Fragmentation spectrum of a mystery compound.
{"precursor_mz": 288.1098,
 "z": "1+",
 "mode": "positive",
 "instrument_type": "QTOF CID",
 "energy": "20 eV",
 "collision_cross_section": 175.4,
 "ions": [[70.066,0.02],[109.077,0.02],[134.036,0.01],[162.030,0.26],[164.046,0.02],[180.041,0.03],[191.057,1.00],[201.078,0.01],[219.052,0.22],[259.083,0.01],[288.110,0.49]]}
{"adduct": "[M+H]+", "formula": "C13H13N5O3", "smiles": "C1(N2CN(C(=O)c3ccc4n[nH]c(=O)n4c3)CC2=O)CC1"}
